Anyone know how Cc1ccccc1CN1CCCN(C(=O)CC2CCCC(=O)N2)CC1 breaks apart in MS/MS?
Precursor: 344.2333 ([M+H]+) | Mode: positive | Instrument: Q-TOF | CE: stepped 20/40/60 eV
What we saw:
344.2346 999 C20H30N3O2+
240.1712 124 C12H22N3O2+
238.1555 24 C12H20N3O2+
105.0709 869 C8H9+
103.0553 57 C8H7+
101.1081 21 C5H13N2+
79.0555 56 C6H7+
77.0402 69 C6H5+
